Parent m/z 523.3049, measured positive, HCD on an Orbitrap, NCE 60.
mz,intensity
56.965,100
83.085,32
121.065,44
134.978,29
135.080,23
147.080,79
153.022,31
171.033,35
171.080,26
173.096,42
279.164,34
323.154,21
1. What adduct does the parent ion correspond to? [M+H-H2O]+
2. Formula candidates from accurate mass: C26H45FN6OS2 (+0.3 ppm), C32H44O7 (-1.0 ppm), C26H45N4O6P (+1.0 ppm), C31H39F3N4O (+1.1 ppm); 100 CHNOPSFCl formulas within 5 ppm
3. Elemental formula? C32H44O7
4. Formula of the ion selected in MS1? C32H43O6+
